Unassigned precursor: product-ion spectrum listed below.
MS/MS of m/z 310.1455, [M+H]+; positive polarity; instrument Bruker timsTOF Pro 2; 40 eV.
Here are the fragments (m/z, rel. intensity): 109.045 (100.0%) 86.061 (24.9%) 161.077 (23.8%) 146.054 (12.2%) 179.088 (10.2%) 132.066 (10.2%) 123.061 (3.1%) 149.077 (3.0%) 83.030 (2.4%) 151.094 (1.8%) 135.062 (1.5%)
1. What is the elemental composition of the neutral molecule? C16H20FNO4
2. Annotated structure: CC(CC(=O)N1CCOC(C(=O)O)C1)Cc1cccc(F)c1
